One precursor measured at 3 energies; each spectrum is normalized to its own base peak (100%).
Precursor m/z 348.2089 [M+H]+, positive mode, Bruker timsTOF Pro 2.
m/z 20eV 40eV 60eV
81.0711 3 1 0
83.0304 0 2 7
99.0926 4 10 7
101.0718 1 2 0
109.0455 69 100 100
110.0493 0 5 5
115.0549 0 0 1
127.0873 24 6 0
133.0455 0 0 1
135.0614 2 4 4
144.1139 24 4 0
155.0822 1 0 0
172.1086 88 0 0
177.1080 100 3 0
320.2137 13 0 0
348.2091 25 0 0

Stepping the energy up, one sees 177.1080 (C12H14F+) lose its lead to 109.0455 (C7H6F+).
Q: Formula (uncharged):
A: C19H26FN3O2
Q: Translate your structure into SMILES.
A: CN1CCN(CC(=O)NC(c2ccc(F)cc2)C2CCCC2)CC1=O
Q: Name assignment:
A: N-[cyclopentyl(4-fluorophenyl)methyl]-2-(4-methyl-3-oxopiperazin-1-yl)acetamide
